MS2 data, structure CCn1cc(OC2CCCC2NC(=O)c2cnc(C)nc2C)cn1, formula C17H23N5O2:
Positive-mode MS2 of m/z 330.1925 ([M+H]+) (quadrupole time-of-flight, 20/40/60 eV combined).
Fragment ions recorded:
80.050 10 C5H6N+
84.081 5 C5H10N+
85.040 4 C3H5N2O+
94.029 5 C5H4NO+
107.061 19 C6H7N2+
113.072 19 C5H9N2O+
135.056 100 C7H7N2O+
149.108 4 C9H13N2+
152.083 6 C7H10N3O+
204.114 7 C11H14N3O+
218.129 12 C12H16N3O+
330.193 69 C17H24N5O2+
CCS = 180.6
